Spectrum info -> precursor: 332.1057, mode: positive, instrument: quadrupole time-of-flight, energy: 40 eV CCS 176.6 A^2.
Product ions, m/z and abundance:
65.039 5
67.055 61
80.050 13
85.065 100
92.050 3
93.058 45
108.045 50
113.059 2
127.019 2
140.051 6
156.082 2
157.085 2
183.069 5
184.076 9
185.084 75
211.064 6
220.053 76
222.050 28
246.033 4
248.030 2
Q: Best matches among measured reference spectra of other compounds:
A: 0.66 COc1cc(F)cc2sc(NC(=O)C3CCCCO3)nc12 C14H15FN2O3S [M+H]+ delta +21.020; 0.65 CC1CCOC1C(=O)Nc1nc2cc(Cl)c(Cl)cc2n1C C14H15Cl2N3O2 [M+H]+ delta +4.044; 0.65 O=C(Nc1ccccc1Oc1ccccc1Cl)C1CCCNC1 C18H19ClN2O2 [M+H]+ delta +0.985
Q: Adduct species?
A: [M+H]+
Q: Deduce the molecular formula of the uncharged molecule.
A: C18H18ClNO3
Q: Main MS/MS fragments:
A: 220.053 C12H11ClNO+, 185.084 C12H11NO+, 184.076 C12H10NO+, 108.045 C6H6NO+, 93.058 C6H7N+, 85.065 C5H9O+, 80.050 C5H6N+, 67.055 C5H7+
Q: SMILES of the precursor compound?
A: O=C(Nc1ccccc1Oc1ccccc1Cl)C1CCOCC1
